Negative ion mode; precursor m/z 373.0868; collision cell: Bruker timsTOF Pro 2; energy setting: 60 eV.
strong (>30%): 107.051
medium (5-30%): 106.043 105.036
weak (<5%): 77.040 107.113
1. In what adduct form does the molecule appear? [M-H]-
2. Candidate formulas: C18H18N2O5S (+1.2 ppm), C15H19FN2O6S (-1.9 ppm), C11H15FN8O4S (+5.3 ppm); 149 CHNOPSFCl formulas within 10 ppm
3. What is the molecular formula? C18H18N2O5S
4. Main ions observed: 107.051 C7H7O-; 106.043 C7H6O-; 105.036 C7H5O-
5. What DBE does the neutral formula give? 11
6. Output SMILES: Cc1ccc(OCCNS(=O)(=O)c2ccc3c(c2)C(=O)N(C)C3=O)cc1
